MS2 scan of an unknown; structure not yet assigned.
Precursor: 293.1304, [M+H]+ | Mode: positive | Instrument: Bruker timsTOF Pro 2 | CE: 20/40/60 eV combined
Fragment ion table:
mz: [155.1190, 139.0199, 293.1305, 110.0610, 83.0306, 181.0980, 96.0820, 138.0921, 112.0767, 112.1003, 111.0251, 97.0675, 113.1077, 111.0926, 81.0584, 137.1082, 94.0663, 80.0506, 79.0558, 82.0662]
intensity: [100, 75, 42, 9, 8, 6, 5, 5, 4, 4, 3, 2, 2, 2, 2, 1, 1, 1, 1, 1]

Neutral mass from [M+H]+: 293.1304 - 1.0073 = 292.1231 Da.
Considering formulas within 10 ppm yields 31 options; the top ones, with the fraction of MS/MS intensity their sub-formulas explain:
C8H17FN8OS +0.4 ppm, 99%
C15H17FN2O3 +2.7 ppm, 99%
C10H18ClFN6O +5.7 ppm, 99%
C8H14F2N8O2 +8.0 ppm, 99%
In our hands C15H17FN2O3 and C8H14F2N8O2 covered the product ions equally; we went with C15H17FN2O3 (+2.7 ppm, RDBE 8).
How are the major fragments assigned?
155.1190 C8H15N2O+, loss of C7H3FO2
139.0199 C7H4FO2+, loss of C8H14N2O
112.0767 C6H10NO+, loss of C9H8FNO2
96.0820 C6H10N+, loss of C9H8FNO3
83.0306 C5H4F+, loss of C10H14N2O3
Fragments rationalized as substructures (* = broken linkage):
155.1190 *NCCCc1c(C)noc1C
139.0199 *C(=O)c1c(O)cccc1F
112.0767 *Cc1c(C)noc1C
Annotated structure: N-[3-(3,5-dimethyl-1,2-oxazol-4-yl)propyl]-2-fluoro-6-hydroxybenzamide (C15H17FN2O3), Cc1noc(C)c1CCCNC(=O)c1c(O)cccc1F
